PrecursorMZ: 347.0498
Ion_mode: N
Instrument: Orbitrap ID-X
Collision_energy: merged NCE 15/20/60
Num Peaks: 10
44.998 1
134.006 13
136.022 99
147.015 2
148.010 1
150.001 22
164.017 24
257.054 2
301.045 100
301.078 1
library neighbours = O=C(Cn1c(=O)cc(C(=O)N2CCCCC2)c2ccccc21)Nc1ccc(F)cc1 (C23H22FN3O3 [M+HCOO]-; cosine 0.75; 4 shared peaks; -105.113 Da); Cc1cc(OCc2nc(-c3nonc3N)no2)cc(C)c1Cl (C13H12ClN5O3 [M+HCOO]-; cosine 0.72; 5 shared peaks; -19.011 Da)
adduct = [M+HCOO]-
candidate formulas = C8H19N2O4PS2 (-2.6 ppm), C15H11FN2O2S (-3.1 ppm), C7H10ClF3N6O2 (+3.3 ppm), C10H14F3O5P (-5.0 ppm); 33 CHNOPSFCl formulas within 5 ppm
formula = C15H11FN2O2S
fragments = 301.045 C15H10FN2O2S-; 164.017 C8H6NOS-; 136.022 C7H6NS-
smiles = O=C(Cn1c(=O)sc2ccccc21)Nc1cccc(F)c1
